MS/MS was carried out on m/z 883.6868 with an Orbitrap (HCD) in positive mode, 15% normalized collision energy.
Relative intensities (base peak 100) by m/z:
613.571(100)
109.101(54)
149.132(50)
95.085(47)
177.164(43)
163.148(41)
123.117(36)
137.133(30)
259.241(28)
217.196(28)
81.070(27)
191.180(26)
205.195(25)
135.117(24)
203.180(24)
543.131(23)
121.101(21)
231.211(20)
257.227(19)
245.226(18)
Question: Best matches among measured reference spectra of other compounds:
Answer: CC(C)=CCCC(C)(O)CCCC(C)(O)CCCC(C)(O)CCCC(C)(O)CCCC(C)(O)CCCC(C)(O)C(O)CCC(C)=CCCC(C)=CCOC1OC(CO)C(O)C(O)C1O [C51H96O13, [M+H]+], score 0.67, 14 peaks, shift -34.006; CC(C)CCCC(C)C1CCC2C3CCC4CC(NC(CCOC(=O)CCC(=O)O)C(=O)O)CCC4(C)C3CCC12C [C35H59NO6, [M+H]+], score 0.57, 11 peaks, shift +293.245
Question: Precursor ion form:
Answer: [M+H]+
Question: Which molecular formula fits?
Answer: C51H94O11
Question: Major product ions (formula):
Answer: 217.196 C16H25+; 191.180 C14H23+; 177.164 C13H21+; 149.132 C11H17+; 137.133 C10H17+; 123.117 C9H15+; 109.101 C8H13+; 81.070 C6H9+
Question: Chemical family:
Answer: Polyterpenoids
Question: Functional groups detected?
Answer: alcohol, glycoside, prenyl
Question: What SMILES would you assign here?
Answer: CC(C)=CCCC(C)(O)CCCC(C)(O)CCCC(C)(O)CCCC(C)(O)CCCC(C)(O)CCCC(C)=CCCC(C)=CCCC(C)=CCOC1OC(CO)C(O)C(O)C1O
